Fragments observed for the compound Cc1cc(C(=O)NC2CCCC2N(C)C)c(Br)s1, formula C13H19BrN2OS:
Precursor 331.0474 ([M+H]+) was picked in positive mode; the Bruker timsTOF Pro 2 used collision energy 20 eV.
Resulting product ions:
+++ [above 30% of base peak] at m/z 285.990	331.048.
++ [5-30%] at m/z 202.917	219.943.
Collision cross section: 167.7
